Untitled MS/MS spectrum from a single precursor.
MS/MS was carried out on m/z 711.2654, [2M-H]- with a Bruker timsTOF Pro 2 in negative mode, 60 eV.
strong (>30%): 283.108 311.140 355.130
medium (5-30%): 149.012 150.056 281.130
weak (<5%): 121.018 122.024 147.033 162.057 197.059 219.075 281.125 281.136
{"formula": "C19H20N2O5", "smiles": "CN(CC(=O)Nc1ccc2c(c1)OCCO2)Cc1cccc(C(=O)O)c1"}
